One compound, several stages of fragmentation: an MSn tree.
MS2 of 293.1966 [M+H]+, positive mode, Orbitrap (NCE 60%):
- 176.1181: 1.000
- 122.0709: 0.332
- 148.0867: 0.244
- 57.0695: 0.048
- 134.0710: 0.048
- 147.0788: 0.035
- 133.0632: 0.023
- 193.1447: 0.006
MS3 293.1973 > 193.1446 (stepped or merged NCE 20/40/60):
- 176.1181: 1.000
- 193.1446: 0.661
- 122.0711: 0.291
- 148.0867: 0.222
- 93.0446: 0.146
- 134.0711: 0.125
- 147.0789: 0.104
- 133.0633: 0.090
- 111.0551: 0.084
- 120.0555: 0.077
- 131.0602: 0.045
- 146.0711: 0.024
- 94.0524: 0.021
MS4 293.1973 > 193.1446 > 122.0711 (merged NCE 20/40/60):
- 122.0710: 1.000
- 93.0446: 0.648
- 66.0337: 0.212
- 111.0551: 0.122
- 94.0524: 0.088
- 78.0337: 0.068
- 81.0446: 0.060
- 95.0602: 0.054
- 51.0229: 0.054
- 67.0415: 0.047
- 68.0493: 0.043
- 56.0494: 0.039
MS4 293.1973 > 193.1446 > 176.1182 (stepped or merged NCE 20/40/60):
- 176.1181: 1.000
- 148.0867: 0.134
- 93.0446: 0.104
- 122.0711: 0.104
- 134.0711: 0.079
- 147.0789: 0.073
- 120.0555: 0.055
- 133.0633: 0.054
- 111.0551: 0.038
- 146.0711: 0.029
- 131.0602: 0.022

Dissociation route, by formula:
C15H25N4O2+ -(C5H8O2)-> C10H17N4+ -(C4H9N)-> C6H8N3+
C15H25N4O2+ -(C5H8O2)-> C10H17N4+ -(H3N)-> C10H14N3+
1. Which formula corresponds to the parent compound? C15H24N4O2
2. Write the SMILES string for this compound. CC(C)(C)OC(=O)NC1CCCN(c2ncccc2N)C1
